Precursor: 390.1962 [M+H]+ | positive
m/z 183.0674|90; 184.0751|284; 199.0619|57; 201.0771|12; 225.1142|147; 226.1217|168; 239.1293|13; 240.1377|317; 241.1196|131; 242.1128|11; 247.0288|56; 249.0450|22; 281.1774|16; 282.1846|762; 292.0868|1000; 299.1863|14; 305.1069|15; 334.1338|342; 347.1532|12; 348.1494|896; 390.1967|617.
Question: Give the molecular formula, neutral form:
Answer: C19H27N5O2S
Question: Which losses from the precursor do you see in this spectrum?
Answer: C3H6 (propene) to 348.1494, C4H8 (butene) to 334.1338
Question: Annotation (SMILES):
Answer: CCCCn1c(-c2cnn(C(C)C)c2)nc2cc(S(=O)(=O)N(C)C)ccc21
Question: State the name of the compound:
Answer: 1-butyl-N,N-dimethyl-2-[1-(propan-2-yl)-1H-pyrazol-4-yl]-1H-1,3-benzodiazole-5-sulfonamide
Question: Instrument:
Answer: Bruker timsTOF Pro 2
Question: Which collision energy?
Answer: 40 eV
Question: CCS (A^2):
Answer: 202.7
